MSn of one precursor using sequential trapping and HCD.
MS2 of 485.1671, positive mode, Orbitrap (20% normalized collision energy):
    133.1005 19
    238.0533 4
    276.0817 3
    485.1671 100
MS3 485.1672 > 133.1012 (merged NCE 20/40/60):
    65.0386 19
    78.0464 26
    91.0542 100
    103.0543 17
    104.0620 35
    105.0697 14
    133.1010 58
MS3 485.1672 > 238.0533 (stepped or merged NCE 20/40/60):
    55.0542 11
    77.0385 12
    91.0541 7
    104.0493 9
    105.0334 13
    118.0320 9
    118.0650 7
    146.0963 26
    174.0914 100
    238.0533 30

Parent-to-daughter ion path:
C24H29N4O3S2+ -(C13H17N3S)-> C11H12NO3S+
{"adduct": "[M+H]+", "formula": "C24H28N4O3S2", "smiles": "Cc1ccc(C)c2sc(N3CCN(C(=O)c4ccc(S(=O)(=O)N5CCCC5)cc4)CC3)nc12"}
